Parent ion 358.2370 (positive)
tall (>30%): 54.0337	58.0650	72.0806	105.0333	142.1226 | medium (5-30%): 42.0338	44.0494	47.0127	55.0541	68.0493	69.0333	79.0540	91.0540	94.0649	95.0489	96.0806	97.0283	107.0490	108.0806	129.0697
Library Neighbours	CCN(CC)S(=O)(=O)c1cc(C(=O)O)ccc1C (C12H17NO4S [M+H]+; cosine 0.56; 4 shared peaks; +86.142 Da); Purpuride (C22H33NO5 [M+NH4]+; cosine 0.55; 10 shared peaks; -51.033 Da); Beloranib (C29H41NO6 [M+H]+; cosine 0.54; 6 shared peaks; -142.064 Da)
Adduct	[M+H]+
Candidate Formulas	C12H29F2N7O3 (-0.8 ppm), C22H31NO3 (-1.9 ppm), C15H31N7OS (-3.8 ppm); 12 CHNOPSFCl formulas within 5 ppm
Formula	C22H31NO3
Fragments	105.0333 C7H5O+, 72.0806 C4H10N+, 58.0650 C3H8N+
Smiles	CCN(CC)CC#CCOC(=O)C(O)(c1ccccc1)C1CCCCC1
Name	oxybutynin
Instrument	Orbitrap ID-X
Collision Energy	60% (normalized)
